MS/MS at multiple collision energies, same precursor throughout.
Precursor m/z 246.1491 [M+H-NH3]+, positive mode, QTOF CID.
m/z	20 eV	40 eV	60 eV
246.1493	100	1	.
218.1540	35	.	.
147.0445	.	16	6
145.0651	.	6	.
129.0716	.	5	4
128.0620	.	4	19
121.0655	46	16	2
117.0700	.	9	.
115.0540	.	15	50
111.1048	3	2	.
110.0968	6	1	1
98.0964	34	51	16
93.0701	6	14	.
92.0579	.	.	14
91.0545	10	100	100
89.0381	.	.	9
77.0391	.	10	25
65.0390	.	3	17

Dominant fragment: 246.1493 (C15H20NO2+) at low energy, 91.0545 (C7H7+) at high energy.
Fragments	218.1540 C14H20NO+; 147.0445 C9H7O2+; 121.0655 C8H9O+; 115.0540 C9H7+; 98.0964 C6H12N+; 93.0701 C7H9+; 91.0545 C7H7+; 77.0391 C6H5+
Formula	C15H22N2O2
Smiles	CC1CCN(C(=O)COc2cccc(CN)c2)CC1
